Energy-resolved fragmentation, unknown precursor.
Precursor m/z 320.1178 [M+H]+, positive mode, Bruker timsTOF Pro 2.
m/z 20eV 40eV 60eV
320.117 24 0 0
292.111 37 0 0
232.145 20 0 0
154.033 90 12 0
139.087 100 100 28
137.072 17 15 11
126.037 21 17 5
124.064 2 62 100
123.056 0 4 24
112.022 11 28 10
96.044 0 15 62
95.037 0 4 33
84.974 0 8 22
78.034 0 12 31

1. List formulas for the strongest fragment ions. 139.087 C7H11N2O+, 137.072 C7H9N2O+, 123.056 C6H7N2O+, 96.044 C5H6NO+, 78.034 C5H4N+
2. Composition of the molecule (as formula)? C14H17N5O2S
3. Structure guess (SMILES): C1CC(Oc2cccnc2N(C)C)CN1C(=O)c1cnns1
